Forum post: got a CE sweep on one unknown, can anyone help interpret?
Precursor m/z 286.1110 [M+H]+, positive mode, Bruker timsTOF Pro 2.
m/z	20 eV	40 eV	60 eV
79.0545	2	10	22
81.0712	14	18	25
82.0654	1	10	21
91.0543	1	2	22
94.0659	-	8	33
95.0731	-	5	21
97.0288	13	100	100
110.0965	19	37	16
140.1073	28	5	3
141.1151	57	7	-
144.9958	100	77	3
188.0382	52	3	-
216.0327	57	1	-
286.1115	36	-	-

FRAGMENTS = 216.0327 C8H10NO4S+, 188.0382 C7H10NO3S+, 144.9958 C5H5O3S+, 141.1151 C8H15NO+, 140.1073 C8H14NO+, 110.0965 C7H12N+, 95.0731 C6H9N+, 94.0659 C6H8N+
FORMULA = C13H19NO4S
SMILES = C1(C)(C2CC2)COCCN1S(=O)(=O)c1ccc(C)o1
